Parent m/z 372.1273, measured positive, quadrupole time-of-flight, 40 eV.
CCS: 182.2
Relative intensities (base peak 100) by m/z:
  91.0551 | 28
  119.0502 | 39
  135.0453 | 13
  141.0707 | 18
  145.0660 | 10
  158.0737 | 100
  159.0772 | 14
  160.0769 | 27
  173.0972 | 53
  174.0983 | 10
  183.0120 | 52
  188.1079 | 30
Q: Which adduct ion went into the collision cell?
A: [M+H]+
Q: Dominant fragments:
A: 188.1079 C12H14NO+; 183.0120 C8H7O3S+; 173.0972 C12H13O+; 158.0737 C11H10O+; 119.0502 C8H7O+
Q: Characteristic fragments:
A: 91.0551 = benzyl/tropylium
Q: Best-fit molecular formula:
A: C20H21NO4S
Q: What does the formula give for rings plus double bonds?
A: 11
Q: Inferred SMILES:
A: COc1ccc2c(c1)C1(CC1)CN(S(=O)(=O)c1cccc3c1OCC3)C2
Q: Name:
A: 2'-(2,3-dihydro-1-benzofuran-7-sulfonyl)-6'-methoxy-2',3'-dihydro-1'H-spiro[cyclopropane-1,4'-isoquinoline]
